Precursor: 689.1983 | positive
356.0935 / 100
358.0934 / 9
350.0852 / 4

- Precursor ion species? [2M+Na]+
- Write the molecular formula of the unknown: C17H19NO4S
- MS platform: Bruker timsTOF Pro 2
- CE: 40 eV
- CCS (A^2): 262.7
